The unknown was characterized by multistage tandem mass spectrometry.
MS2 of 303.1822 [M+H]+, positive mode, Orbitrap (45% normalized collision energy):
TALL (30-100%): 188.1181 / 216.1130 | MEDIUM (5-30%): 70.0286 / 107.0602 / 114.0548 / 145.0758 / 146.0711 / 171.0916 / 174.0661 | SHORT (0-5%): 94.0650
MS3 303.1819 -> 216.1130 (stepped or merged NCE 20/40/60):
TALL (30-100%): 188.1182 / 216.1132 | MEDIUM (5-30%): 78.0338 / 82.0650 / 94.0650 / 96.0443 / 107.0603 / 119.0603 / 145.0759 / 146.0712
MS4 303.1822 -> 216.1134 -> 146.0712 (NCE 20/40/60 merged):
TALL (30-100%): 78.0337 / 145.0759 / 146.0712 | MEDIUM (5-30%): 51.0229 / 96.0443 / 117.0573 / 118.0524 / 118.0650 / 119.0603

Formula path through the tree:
C16H23N4O2+ -(C4H9NO)-> C12H14N3O+ -(C4H6O)-> C8H8N3+
{"formula": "C16H22N4O2", "smiles": "C12CCN(C(=O)N3CCOCC3)C1CN(c1ccccn1)C2", "name": "4-[5-(pyridin-2-yl)-octahydropyrrolo[3,4-b]pyrrole-1-carbonyl]morpholine"}
